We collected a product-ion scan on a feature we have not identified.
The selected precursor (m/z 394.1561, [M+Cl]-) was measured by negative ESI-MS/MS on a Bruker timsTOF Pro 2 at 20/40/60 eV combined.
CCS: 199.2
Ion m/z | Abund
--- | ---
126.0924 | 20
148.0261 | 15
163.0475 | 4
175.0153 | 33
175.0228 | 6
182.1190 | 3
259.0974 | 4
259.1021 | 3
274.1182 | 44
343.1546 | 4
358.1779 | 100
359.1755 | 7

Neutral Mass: 359.1845
Formula: C19H25N3O4
Groups: amide; benzene ring; piperidine
Smiles: CCC(C)C(=O)N1CCCC(C(=O)Nc2ccc3c(c2)oc(=O)n3C)C1
